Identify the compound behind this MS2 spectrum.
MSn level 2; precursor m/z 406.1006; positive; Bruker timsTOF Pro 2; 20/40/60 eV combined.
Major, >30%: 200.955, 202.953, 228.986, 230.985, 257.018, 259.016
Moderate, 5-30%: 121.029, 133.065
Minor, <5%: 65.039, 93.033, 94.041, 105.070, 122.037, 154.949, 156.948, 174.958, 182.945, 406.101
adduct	[M+H]+
formula	C20H24BrNO3
smiles	CCOc1cc(CNC2c3ccccc3CC2O)cc(Br)c1OCC
name	(1R,2S)-1-{[(3-bromo-4,5-diethoxyphenyl)methyl]amino}-2,3-dihydro-1H-inden-2-ol
